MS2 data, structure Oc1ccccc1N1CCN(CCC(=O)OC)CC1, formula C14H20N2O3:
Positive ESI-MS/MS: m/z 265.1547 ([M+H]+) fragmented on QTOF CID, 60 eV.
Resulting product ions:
mz,intensity,formula
65.039,18,C5H5+
70.065,22,C4H8N+
77.039,22,C6H5+
79.055,11,C6H7+
80.050,19,C5H6N+
91.055,30,
92.052,13,
93.034,33,C6H5O+
106.066,12,C7H8N+
107.050,15,C7H7O+
108.082,11,C7H10N+
109.053,16,C6H7NO+
117.058,11,C8H7N+
119.037,14,C7H5NO+
120.045,100,C7H6NO+
136.077,24,C8H10NO+
CCS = 161.6
